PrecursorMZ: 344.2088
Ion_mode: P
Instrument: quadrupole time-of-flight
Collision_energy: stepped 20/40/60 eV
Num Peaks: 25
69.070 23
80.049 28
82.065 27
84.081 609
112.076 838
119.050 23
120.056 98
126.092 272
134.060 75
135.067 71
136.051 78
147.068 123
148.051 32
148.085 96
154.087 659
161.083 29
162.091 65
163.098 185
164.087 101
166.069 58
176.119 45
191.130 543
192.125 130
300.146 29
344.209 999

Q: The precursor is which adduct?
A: [M+H]+
Q: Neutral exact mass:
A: 343.2008
Q: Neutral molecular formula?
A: C18H25N5O2
Q: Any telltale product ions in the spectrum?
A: 84.081 = tetrahydropyridinium (piperidine type)
Q: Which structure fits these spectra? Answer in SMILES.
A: CCN(CC)c1ccc(-c2noc(C3CCCN(C(C)=O)C3)n2)cn1
